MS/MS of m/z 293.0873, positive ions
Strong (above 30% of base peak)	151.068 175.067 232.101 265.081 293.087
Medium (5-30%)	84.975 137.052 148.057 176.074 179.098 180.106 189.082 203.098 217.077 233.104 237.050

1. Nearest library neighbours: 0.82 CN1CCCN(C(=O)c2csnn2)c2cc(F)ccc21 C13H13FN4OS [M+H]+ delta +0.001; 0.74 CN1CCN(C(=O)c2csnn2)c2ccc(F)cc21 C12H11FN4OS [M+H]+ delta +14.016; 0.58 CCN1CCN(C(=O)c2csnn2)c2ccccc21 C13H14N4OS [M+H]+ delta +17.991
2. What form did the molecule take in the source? [M+H]+
3. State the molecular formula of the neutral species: C13H13FN4OS
4. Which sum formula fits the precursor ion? C13H14FN4OS+
5. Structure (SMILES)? Fc1ccc2c(c1)N(C)CCCN2C(=O)c1csnn1
6. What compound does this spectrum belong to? 7-fluoro-5-methyl-1-(1,2,3-thiadiazole-4-carbonyl)-2,3,4,5-tetrahydro-1H-1,5-benzodiazepine
7. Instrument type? Bruker timsTOF Pro 2
8. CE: 20/40/60 eV combined
9. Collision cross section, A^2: 157.7
